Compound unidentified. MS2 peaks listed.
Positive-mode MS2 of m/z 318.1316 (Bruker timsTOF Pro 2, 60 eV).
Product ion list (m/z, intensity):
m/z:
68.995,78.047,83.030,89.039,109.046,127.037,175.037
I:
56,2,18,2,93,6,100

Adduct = [M+H]+
Formula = C15H18F3NO3
Smiles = FC(F)(F)Oc1ccc(CN2CCOCC23CCOC3)cc1
